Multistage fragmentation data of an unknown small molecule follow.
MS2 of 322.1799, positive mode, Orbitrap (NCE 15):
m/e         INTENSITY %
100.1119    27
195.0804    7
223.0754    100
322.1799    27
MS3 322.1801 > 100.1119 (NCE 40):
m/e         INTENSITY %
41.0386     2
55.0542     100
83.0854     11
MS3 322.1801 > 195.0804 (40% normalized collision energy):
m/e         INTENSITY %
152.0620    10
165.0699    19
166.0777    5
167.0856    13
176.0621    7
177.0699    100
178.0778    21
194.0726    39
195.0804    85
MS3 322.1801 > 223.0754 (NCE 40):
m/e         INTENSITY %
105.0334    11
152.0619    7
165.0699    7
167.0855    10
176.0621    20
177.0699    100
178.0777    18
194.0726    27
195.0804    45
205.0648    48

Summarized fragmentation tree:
C21H24NO2+ -(C15H10O2)-> C6H14N+
C21H24NO2+ -(C7H13NO)-> C14H11O+
C21H24NO2+ -(C6H13N)-> C15H11O2+
{"adduct": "[M+H]+", "formula": "C21H23NO2", "smiles": "O=C1c2ccccc2C(O)(Cc2ccccc2)N1C1CCCCC1"}
